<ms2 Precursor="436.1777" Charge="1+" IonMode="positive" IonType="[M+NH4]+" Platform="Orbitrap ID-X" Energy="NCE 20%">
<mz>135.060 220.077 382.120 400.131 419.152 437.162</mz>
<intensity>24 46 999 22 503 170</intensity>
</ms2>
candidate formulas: C23H19FN4O3 (-0.6 ppm), C18H20ClFN8O (+1.5 ppm), C10H21ClF6N8O (+1.8 ppm), C9H21F6N8O2P (+2.3 ppm), C11H22F3N8O4P (-3.6 ppm); 94 CHNOPSFCl formulas within 5 ppm
formula: C23H19FN4O3
precursor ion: C23H23FN5O3+
rdbe: 16
smiles: C#CCNC(=O)c1cccc(-c2noc(C3CC(=O)N(C)C3c3ccc(F)cc3)n2)c1
